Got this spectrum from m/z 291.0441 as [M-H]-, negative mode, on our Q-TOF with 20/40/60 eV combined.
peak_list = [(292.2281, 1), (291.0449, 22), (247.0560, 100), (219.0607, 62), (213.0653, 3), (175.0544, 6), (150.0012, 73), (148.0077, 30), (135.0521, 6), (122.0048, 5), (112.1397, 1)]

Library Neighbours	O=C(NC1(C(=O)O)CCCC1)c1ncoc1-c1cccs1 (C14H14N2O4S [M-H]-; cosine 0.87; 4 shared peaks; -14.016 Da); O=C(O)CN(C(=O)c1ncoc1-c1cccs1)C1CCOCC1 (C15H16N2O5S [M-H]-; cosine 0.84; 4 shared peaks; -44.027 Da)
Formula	C13H12N2O4S
Fragments	247.0560 C12H11N2O2S-; 219.0607 C11H11N2OS-; 150.0012 C7H4NOS-
Rdbe	9
Groups	carboxylic acid, amide, pyrrolidine, thiophene
Smiles	O=C(O)C1CCCN1C(=O)c1ncoc1-c1cccs1
